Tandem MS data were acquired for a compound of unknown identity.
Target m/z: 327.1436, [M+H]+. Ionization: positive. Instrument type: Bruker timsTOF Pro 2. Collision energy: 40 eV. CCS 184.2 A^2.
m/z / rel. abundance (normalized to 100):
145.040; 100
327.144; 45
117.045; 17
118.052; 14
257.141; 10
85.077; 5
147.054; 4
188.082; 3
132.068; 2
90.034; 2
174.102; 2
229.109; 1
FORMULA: C15H17F3N4O
GROUPS: amide; tertiary amine; benzene ring; piperazine; imidazole; trifluoromethyl
NAME: 5-[4-(1,1,1-trifluoropropan-2-yl)piperazine-1-carbonyl]-1H-1,3-benzodiazole
SMILES: CC(N1CCN(C(=O)c2ccc3[nH]cnc3c2)CC1)C(F)(F)F
